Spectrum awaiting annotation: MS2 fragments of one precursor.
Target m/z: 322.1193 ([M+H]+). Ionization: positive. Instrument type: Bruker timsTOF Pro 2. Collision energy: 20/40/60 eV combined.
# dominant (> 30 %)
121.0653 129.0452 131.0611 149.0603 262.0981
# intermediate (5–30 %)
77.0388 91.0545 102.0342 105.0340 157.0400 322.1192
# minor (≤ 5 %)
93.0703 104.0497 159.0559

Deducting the [M+H]+ adduct from the precursor gives 322.1193 - 1.0073 = 321.1120 Da.
52 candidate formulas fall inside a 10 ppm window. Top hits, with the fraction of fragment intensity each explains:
C15H16FN3O4 -1.4 ppm, 100%
C18H15N3O3 +2.1 ppm, 100%
C13H16ClN7O +4.8 ppm, 100%
Rather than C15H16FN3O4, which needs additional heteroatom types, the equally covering C18H15N3O3 is selected (+2.1 ppm, RDBE 13).
What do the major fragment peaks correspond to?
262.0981 C16H12N3O+, loss of C2H4O2
149.0603 C9H9O2+, loss of C9H7N3O
131.0611 C8H7N2+, loss of C10H9NO3
129.0452 C8H5N2+, loss of C10H11NO3
121.0653 C8H9O+, loss of C10H7N3O2
102.0342 C7H4N+, loss of C11H12N2O3
91.0545 C7H7+, loss of C11H9N3O3; benzyl/tropylium
Annotation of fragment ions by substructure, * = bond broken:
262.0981 *C(NC(=O)c1cnc2ccccc2n1)c1ccccc1
149.0603 *C(C(=O)OC)c1ccccc1
131.0611 *c1cnc2ccccc2n1
129.0452 *c1cnc2ccccc2n1
Formula C18H15N3O3 - structure COC(=O)C(NC(=O)c1cnc2ccccc2n1)c1ccccc1.
